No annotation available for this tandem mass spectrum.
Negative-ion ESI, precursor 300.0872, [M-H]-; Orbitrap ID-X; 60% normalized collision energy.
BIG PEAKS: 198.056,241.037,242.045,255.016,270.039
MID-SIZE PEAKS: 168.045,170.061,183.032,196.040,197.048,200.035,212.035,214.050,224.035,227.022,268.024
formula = C16H15NO5
name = 1,5-dihydroxy-2,3-dimethoxy-10-methyl-9-acridone
smiles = COc1cc2c(c(O)c1OC)c(=O)c1cccc(O)c1n2C
main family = Rutaceae
